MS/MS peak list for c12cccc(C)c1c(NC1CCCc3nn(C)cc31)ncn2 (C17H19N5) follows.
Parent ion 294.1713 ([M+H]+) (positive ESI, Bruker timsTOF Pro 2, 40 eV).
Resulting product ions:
mz:135.092 ab:100 C8H11N2+, mz:160.087 ab:72 C9H10N3+, mz:143.061 ab:20 C9H7N2+, mz:94.066 ab:7 C6H8N+, mz:133.076 ab:3 C8H9N2+, mz:77.039 ab:2 C6H5+
Ion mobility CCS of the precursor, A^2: 172.7
